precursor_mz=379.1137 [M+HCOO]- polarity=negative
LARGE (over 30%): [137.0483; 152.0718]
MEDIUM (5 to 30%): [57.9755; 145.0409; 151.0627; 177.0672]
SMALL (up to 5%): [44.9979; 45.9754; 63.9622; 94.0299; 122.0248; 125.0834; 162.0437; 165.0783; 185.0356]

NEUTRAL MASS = 334.1151
FORMULA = C17H19FN2O2S
FRAGMENTS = 152.0718 C8H10NO2-; 137.0483 C7H7NO2-; 57.9755 CNS-
GROUPS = methoxy, aniline nitrogen, benzene ring, aryl fluoride
SMILES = COc1cc(NC(=S)NCCc2ccc(F)cc2)cc(OC)c1
INSTRUMENT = Orbitrap ID-X
COLLISION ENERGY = NCE 60%
